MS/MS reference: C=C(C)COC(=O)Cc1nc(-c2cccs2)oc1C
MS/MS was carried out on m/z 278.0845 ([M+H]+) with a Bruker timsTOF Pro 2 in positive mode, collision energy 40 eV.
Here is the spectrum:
[110.006, 999]
[178.033, 987] [C9H8NOS+]
[188.054, 165]
[110.990, 157]
[164.053, 156] [C9H10NS+]
[109.011, 128]
[70.041, 88] [C4H6O+]
[218.064, 71] [C12H12NOS+]
[200.054, 55]
[232.080, 54] [C13H14NOS+]
[112.002, 54]
CCS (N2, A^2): 165.2
